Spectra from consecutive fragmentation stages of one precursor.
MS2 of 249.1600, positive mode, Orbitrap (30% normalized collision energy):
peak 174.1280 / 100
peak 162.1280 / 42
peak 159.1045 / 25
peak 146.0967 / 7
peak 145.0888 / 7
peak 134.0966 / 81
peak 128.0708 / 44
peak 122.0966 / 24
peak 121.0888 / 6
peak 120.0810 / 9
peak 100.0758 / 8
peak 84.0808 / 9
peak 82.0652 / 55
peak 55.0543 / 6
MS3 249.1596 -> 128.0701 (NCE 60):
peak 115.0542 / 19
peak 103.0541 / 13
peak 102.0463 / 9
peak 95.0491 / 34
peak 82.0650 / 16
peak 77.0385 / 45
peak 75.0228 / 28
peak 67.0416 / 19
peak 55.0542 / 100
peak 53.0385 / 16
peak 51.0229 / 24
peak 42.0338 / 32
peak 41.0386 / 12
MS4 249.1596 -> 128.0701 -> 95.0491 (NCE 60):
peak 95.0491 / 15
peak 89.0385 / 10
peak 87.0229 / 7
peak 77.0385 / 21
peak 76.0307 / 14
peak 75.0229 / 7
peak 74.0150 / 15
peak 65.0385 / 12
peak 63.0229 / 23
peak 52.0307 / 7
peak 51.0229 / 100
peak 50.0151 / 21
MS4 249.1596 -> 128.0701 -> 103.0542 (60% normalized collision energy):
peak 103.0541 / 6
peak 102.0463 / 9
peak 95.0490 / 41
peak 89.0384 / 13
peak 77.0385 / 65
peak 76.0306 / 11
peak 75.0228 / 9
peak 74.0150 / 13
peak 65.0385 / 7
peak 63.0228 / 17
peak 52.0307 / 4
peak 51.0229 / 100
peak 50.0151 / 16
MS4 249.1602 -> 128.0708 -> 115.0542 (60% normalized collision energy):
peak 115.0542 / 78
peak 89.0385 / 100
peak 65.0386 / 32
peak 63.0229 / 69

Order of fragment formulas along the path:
C14H21N2O2+ -(C8H11N)-> C6H10NO2+ -(H3NO)-> C6H7O+
Adduct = [M+H]+
Formula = C14H20N2O2
Smiles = CCC1CN(C)c2ccccc2CN1CC(=O)O
